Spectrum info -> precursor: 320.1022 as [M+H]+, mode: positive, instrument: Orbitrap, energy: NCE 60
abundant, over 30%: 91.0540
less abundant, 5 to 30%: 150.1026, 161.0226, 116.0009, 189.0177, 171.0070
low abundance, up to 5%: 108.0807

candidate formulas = C14H17F3NO2P (+0.1 ppm), C13H14ClN7O (+0.3 ppm), C9H15FN7O3P (-2.8 ppm), C10H15ClFN7O2 (-3.3 ppm); 31 CHNOPSFCl formulas within 5 ppm
formula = C13H14ClN7O
diagnostic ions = 91.0540 = benzyl/tropylium
class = Diazines / Pyrazines
smiles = NC(=NCc1ccccc1)NC(=O)c1nc(Cl)c(N)nc1N
name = Benzamil
